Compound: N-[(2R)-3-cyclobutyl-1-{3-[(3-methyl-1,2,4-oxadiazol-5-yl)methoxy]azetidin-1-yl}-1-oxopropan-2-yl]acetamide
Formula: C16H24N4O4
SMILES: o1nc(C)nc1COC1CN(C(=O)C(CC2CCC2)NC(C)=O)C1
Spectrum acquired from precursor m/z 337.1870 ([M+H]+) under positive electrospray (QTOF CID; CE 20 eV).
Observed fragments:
(98.098 43) C6H12N+
(140.108 49) C8H14NO+
(170.091 42) C7H12N3O2+
(171.087 40)
(172.048 4)
(226.104 4)
(250.087 24)
(268.099 14)
(337.185 100) C16H25N4O4+
CCS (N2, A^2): 249.5
